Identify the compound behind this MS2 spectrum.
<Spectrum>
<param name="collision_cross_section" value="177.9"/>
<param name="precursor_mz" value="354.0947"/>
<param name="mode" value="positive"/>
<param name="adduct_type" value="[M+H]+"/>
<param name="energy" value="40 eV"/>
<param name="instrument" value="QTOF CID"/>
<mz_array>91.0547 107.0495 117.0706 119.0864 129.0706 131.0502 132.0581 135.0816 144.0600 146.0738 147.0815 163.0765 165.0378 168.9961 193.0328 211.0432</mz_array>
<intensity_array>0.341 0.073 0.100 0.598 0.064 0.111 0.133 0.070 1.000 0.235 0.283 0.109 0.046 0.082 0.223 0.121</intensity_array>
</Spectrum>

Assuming [M+H]+, subtracting the adduct gives 354.0947 - 1.0073 = 353.0874 Da for the neutral.
103 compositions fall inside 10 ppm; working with C15H19N3O3S2 (+1.8 ppm; RDBE 8).
Fragment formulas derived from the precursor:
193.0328 C10H9O2S+, loss of C5H11N3OS
147.0815 C10H11O+, loss of C5H9N3O2S2
144.0600 C5H10N3S+, loss of C10H10O3S
119.0864 C9H11+, loss of C6H9N3O3S2
91.0547 C7H7+, loss of C8H13N3O3S2; benzyl/tropylium
Fragment-to-structure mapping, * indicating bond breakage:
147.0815 *c1cccc2c1OC(C)(C)C2
144.0600 *Nc1nnc(C(C)C)s1
Result: 2,2-dimethyl-N-[5-(propan-2-yl)-1,3,4-thiadiazol-2-yl]-2,3-dihydro-1-benzofuran-7-sulfonamide | C15H19N3O3S2 | CC(C)c1nnc(NS(=O)(=O)c2cccc3c2OC(C)(C)C3)s1
